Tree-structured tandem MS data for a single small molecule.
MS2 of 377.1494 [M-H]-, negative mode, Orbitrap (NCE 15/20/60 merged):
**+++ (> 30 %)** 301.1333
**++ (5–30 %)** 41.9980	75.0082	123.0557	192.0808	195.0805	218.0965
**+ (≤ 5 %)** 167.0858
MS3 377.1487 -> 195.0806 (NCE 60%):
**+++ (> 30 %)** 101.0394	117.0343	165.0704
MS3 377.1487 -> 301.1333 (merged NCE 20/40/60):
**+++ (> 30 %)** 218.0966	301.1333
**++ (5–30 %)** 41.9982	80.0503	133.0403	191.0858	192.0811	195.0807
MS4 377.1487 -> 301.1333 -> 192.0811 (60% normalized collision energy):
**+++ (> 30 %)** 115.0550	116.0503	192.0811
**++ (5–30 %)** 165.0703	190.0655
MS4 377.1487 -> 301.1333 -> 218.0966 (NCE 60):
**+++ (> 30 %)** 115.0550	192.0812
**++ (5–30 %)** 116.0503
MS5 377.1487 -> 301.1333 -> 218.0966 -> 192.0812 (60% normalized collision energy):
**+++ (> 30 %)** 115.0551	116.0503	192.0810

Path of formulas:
C22H21N2O4- -(C8H10N2O3)-> C14H11O-
C22H21N2O4- -(C2H4O3)-> C20H17N2O-
Which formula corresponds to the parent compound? C22H22N2O4. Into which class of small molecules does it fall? Diphenylmethanes. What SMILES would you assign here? COC(c1ccccc1)(c1ccccc1)C(Oc1nc(C)cc(C)n1)C(=O)O. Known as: Ambrisentan.
